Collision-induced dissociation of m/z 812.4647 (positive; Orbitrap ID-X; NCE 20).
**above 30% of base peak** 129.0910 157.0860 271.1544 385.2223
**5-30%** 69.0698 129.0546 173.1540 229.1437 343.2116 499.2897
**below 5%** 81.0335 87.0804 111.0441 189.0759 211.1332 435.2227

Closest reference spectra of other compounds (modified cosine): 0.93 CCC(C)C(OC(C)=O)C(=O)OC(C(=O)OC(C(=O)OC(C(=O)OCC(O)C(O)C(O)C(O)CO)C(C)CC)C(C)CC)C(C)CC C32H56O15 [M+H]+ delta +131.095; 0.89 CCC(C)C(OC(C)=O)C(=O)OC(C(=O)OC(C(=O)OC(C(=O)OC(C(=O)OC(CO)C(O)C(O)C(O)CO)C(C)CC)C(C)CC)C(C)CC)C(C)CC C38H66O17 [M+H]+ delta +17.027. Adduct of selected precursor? [M+NH4]+. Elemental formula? C38H66O17. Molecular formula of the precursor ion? C38H70NO17+. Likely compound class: Carboxylic acids and derivatives / Hexacarboxylic acids and derivatives. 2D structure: CCC(C)C(OC(C)=O)C(=O)OC(C(=O)OC(C(=O)OC(C(=O)OC(C(=O)OCC(O)C(O)C(O)C(O)CO)C(C)CC)C(C)CC)C(C)CC)C(C)CC.
